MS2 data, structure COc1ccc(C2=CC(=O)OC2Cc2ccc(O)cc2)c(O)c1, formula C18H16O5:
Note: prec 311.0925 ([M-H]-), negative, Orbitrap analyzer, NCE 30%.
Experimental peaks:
- large, 30-100%: 190.0268 205.0499
- medium, 5-30%: 311.0909
- small, 0-5%: 161.0608
